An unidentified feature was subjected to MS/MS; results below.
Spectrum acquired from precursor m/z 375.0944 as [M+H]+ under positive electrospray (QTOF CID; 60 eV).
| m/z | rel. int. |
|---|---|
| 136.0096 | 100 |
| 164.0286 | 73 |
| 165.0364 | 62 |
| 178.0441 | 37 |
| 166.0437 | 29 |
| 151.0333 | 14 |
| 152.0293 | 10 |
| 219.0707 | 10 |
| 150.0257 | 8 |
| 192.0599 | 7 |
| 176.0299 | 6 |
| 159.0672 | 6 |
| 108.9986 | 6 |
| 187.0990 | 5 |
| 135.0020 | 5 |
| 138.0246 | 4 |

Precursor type [M+H]+; M(neutral) = 375.0944 - 1.0073 = 374.0871 Da.
158 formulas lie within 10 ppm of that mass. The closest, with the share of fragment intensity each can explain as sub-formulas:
C17H18N4O2S2 0.0 ppm, 100%
C15H12F2N8S -0.7 ppm, 100%
C9H11F5N8O3 -0.8 ppm, 100%
C17H18N4O2S2 and C15H12F2N8S tie on the fragments. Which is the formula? C17H18N4O2S2 (0.0 ppm, RDBE 11).
Observed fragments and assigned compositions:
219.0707 C10H11N4S+, loss of C7H8O2S
192.0599 C9H10N3S+, loss of C8H9NO2S
178.0441 C8H8N3S+, loss of C9H11NO2S
166.0437 C7H8N3S+, loss of C10H11NO2S
164.0286 C7H6N3S+, loss of C10H13NO2S
152.0293 C6H6N3S+, loss of C11H13NO2S
136.0096 C6H4N2S+, loss of C11H15N2O2S
Which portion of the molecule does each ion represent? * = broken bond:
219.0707 *N1CCN(c2ncnc3ccsc23)CC1
152.0293 *N(*)c1ncnc2ccsc12
136.0096 *c1ncnc2ccsc12
Annotation: Cc1cccc(S(=O)(=O)N2CCN(c3ncnc4ccsc34)CC2)c1, C17H18N4O2S2
